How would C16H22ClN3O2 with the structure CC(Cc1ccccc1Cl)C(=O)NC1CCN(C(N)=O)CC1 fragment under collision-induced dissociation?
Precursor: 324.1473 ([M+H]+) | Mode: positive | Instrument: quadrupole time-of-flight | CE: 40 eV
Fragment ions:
{82.065, 4}
{84.081, 17}
{99.055, 4}
{125.016, 86}
{127.087, 100}
{153.048, 12}
